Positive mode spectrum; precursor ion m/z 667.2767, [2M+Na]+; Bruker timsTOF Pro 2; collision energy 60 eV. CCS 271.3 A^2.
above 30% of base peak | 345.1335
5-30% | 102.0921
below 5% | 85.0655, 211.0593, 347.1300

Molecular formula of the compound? C18H18N4O2. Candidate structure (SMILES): O=C(NC(CCO)c1ccccc1)c1ncn(-c2ccccc2)n1.
